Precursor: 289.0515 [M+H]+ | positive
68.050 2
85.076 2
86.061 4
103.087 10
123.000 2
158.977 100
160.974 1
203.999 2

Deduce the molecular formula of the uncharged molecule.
C12H14Cl2N2O2
State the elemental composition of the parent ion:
C12H15Cl2N2O2+
MS2 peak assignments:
158.977 C7H5Cl2+; 103.087 C4H11N2O+; 86.061 C4H8NO+
Please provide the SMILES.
O=C(Cc1c(Cl)cccc1Cl)NC1CNCC1O
Compound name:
rac-2-(2,6-dichlorophenyl)-N-[(3R,4S)-4-hydroxypyrrolidin-3-yl]acetamide
Which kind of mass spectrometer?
Bruker timsTOF Pro 2
CE:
40 eV
